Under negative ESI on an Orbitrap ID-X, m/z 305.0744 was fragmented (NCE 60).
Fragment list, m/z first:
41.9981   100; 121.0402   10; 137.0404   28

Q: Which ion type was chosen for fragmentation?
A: [M-H]-
Q: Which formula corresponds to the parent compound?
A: C15H12F2N2O3
Q: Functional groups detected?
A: carboxylic acid, amide, benzene ring, pyridine, aryl fluoride
Q: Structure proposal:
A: O=C(O)CC(NC(=O)c1ccncc1)c1ccc(F)cc1F
